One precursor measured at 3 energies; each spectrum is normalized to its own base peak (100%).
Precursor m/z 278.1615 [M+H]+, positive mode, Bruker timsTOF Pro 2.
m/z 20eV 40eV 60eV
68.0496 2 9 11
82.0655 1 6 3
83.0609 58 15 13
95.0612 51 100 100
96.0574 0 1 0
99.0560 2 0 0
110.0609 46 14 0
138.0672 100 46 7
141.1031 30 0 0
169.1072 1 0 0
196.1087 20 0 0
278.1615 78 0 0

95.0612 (C5H7N2+) becomes the base peak at high energy, while 138.0672 (C6H8N3O+) holds that role at low energy.
{"fragments": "196.1087 C9H14N3O2+, 141.1031 C7H13N2O+, 138.0672 C6H8N3O+, 110.0609 C6H8NO+, 95.0612 C5H7N2+, 83.0609 C4H7N2+, 68.0496 C4H6N+", "formula": "C13H19N5O2", "smiles": "Cc1noc(C)c1CN(C)C(=O)NCc1cnn(C)c1", "name": "3-[(3,5-dimethyl-1,2-oxazol-4-yl)methyl]-3-methyl-1-[(1-methyl-1H-pyrazol-4-yl)methyl]urea"}
